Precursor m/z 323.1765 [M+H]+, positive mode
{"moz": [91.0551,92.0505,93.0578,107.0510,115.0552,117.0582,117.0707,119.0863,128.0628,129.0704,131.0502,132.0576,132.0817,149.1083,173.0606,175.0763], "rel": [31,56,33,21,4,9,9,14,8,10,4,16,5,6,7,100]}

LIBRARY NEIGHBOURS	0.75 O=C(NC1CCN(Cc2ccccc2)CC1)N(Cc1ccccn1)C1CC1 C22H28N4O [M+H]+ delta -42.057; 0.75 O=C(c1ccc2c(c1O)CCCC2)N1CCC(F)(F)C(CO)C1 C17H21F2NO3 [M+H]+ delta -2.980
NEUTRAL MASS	322.1681
FORMULA	C20H22N2O2
PRECURSOR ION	C20H23N2O2+
FRAGMENTS	175.0763 C11H11O2+; 132.0576 C9H8O+; 129.0704 C10H9+; 119.0863 C9H11+; 107.0510 C7H7O+; 93.0578 C6H7N+; 92.0505 C6H6N+; 91.0551 C7H7+
SMILES	O=C(c1ccc2c(c1O)CCCC2)N(Cc1ccccn1)C1CC1
INSTRUMENT	Bruker timsTOF Pro 2
COLLISION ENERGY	60 eV
CCS	178.4
